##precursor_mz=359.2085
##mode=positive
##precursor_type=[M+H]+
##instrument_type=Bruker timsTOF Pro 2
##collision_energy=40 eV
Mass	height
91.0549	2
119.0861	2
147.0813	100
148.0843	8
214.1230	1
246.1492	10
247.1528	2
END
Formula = C19H26N4O3
Rdbe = 9
Smiles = CCn1c(C2CC(OC)CN2CCc2ccc3c(c2)CCO3)n[nH]c1=O
